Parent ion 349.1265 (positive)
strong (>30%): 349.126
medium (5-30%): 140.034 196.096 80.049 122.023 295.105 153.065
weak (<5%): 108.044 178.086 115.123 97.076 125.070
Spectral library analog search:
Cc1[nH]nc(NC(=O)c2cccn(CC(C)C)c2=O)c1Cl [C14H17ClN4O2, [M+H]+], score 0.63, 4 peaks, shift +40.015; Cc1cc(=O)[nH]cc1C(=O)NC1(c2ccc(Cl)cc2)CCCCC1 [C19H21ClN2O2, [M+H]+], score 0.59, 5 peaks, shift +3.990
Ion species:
[M+Na]+
Formulas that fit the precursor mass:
C11H19N8O2P (+1.3 ppm), C17H18N4O3 (-1.9 ppm), C7H19ClF4N8 (+4.7 ppm); 26 CHNOPSFCl formulas within 5 ppm
Assigned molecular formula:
C17H18N4O3
Functional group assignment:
pyridine
Deduced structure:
CC(C)Cn1cccc(-c2nc(Cn3ccccc3=O)no2)c1=O
Instrument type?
Orbitrap ID-X
CE:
merged NCE 20/45/60
